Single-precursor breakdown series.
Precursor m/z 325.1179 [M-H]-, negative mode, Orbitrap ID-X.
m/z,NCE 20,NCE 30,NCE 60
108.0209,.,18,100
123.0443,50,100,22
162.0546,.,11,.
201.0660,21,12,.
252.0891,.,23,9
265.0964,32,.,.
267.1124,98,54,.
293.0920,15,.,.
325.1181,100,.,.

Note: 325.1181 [C18H17N2O4-] is the top peak at low CE, replaced by 108.0209 [C6H4O2-] once the energy is high.
Fragments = 293.0920 C17H13N2O3-; 267.1124 C16H15N2O2-; 265.0964 C16H13N2O2-; 252.0891 C15H12N2O2-; 201.0660 C11H9N2O2-; 162.0546 C9H8NO2-; 123.0443 C7H7O2-; 108.0209 C6H4O2-
Formula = C18H18N2O4
Smiles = COc1ccccc1OCC(=O)Nc1ccc2c(c1)CC(=O)N2C
